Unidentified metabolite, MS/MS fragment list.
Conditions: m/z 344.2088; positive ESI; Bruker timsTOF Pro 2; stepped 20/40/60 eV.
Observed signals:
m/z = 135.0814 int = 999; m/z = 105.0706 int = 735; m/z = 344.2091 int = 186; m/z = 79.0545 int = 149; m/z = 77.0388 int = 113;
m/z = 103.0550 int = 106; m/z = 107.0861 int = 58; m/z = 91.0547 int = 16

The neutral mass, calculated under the [M+H]+ assumption, is 344.2088 - 1.0073 = 343.2015 Da.
29 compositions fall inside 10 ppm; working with C18H25N5O2 (+2.0 ppm; RDBE 9).
Here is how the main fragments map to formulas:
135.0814 C9H11O+, loss of C9H15N5O
107.0861 C8H11+, loss of C10H15N5O2
105.0706 C8H9+, loss of C10H17N5O2
103.0550 C8H7+, loss of C10H19N5O2
79.0545 C6H7+, loss of C12H19N5O2
77.0388 C6H5+, loss of C12H21N5O2; phenyl
For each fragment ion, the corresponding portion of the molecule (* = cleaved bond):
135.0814 *Cc1cc(C)ccc1OC
107.0861 *Cc1cc(C)ccc1*
105.0706 *Cc1cc(C)ccc1*
103.0550 *Cc1cc(C)ccc1*
Conclusion: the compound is COc1ccc(C)cc1CN1CCN(C(=O)CCn2cncn2)CC1, formula C18H25N5O2.
